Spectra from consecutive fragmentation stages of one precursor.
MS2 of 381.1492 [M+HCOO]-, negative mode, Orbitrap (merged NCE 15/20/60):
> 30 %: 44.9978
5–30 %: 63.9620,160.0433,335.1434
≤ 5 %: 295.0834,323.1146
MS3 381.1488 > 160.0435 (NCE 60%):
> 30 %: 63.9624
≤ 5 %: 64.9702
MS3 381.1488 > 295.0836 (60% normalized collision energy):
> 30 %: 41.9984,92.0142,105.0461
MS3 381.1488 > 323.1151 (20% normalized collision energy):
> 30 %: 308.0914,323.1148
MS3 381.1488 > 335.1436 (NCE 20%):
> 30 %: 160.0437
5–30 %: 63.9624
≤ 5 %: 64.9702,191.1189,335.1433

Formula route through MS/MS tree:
C18H25N2O5S- -(C12H15NO3)-> C6H10NO2S-
C18H25N2O5S- -(CH2O2)-> C17H23N2O3S-
FORMULA: C17H24N2O3S
SMILES: C(NC(=O)N1CC2CCS(=O)(=O)C2C1)c1ccccc1C(C)C
